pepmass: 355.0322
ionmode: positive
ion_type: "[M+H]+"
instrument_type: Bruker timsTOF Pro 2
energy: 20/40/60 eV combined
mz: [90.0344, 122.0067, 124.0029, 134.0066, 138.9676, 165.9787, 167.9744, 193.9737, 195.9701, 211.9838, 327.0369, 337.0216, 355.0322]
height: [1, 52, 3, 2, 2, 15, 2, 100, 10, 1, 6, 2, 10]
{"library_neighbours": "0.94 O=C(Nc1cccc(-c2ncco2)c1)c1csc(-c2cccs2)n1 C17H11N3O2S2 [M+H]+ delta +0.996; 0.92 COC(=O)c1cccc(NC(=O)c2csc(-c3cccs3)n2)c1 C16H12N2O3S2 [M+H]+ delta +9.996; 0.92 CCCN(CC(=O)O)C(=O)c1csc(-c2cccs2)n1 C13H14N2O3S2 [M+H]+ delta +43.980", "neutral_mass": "354.0245", "formula": "C16H10N4O2S2", "fragments": "327.0369 C15H11N4OS2+; 193.9737 C8H4NOS2+; 165.9787 C7H4NS2+", "neutral_losses": "CO (carbon monoxide) to 327.0369", "rdbe": "14", "groups": "amide, benzene ring, thiophene, thiazole", "smiles": "O=C(Nc1cccc(-c2nnco2)c1)c1csc(-c2cccs2)n1"}
